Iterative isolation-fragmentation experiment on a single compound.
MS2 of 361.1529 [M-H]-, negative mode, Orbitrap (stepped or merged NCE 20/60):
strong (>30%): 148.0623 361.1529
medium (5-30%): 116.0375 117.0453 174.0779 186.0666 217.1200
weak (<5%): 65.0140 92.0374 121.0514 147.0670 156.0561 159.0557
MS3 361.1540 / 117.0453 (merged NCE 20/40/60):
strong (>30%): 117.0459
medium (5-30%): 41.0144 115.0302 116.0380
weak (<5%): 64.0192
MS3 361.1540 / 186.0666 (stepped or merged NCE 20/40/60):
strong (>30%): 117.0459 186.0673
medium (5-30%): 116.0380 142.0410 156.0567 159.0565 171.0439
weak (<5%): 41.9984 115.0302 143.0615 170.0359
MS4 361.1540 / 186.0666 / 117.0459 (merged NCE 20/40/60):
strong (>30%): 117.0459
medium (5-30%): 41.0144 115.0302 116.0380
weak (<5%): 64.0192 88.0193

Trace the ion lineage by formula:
C18H17N8O-, minus C11H12N6O gives C7H5N2-
C18H17N8O-, minus C8H9N5 gives C10H8N3O-, minus C3H3NO gives C7H5N2-
Question: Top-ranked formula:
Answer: C18H18N8O
Question: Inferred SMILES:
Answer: Cn1ncc2c(N3CCN(C(=O)c4ccc5nc[nH]c5c4)CC3)ncnc21
